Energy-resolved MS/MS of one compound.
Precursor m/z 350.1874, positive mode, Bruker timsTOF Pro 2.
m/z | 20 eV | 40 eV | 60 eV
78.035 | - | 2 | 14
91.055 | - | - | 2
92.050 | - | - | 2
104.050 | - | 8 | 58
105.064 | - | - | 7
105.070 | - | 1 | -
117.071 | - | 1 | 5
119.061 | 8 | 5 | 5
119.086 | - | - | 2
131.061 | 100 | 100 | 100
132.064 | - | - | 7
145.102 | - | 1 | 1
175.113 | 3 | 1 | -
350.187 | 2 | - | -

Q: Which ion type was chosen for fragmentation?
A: [M+H]+
Q: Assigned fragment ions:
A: 131.061 C8H7N2+; 104.050 C7H6N+; 78.035 C5H4N+
Q: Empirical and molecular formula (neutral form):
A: C21H23N3O2
Q: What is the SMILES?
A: Cc1ccc(C2(C(=O)NCc3cnn4ccccc34)CCOCC2)cc1
